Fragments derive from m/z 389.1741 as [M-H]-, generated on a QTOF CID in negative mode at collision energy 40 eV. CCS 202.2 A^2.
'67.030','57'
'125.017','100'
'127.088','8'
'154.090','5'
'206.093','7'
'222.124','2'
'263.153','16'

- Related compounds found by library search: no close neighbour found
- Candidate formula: C20H27ClN4O2
- Identify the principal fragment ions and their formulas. 206.093 C10H12N3O2-, 127.088 C6H11N2O-, 125.017 C7H6Cl-, 67.030 C3H3N2-
- Structure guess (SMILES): CCN(CC(=O)NC1CC(Cn2cccn2)CC1O)Cc1ccc(Cl)cc1
